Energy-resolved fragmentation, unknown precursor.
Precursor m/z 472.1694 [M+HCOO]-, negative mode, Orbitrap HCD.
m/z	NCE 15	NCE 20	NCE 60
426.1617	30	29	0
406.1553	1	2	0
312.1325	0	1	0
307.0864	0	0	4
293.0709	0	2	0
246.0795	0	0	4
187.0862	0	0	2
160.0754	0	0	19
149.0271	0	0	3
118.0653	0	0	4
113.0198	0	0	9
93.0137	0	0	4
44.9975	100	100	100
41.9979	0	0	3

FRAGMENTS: 426.1617 C23H22F2N3O3-
FORMULA: C23H23F2N3O3
SMILES: CC(=O)Nc1ccc2c(c1)CN(C(=O)c1c(F)cccc1F)C(C(=O)N1CCCC1)C2
NAME: N-[2-(2,6-DIFLUOROBENZOYL)-3-(PYRROLIDINE-1-CARBONYL)-1,2,3,4-TETRAHYDROISOQUINOLIN-7-YL]ACETAMIDE
